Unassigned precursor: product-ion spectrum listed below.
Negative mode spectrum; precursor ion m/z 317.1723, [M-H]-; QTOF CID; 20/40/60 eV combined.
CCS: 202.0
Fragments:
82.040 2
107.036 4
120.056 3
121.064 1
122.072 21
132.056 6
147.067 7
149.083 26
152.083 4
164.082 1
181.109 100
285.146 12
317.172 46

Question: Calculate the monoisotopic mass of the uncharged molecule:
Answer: 318.1804
Question: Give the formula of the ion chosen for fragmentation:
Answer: C15H21N6O2-
Question: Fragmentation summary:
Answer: 285.146 C14H17N6O-, 181.109 C8H13N4O-, 152.083 C7H10N3O-, 149.083 C7H9N4-, 147.067 C7H7N4-, 132.056 C7H6N3-, 122.072 C6H8N3-, 107.036 C4H3N4-
Question: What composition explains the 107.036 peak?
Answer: C4H3N4-
Question: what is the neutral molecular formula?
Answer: C15H22N6O2
Question: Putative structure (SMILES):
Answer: O=C(Cn1nc(C)cc1C)N1CC(OC)CC1c1nc(C)n[nH]1
